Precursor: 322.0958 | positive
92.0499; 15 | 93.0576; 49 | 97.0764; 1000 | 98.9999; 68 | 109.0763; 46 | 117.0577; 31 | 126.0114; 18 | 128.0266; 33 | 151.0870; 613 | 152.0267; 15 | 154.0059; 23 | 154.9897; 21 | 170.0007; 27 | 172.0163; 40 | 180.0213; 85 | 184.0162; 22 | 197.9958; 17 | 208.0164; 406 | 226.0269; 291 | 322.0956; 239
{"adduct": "[M+H]+", "formula": "C15H16ClN3O3", "fragments": "208.0164 C10H7ClNO2+, 151.0870 C8H11N2O+, 97.0764 C5H9N2+", "smiles": "Cc1cc(C)n(CCC(=O)Nc2cc(Cl)cc(C(=O)O)c2)n1", "instrument": "Bruker timsTOF Pro 2", "collision_energy": "stepped 20/40/60 eV", "ccs": "180.4"}
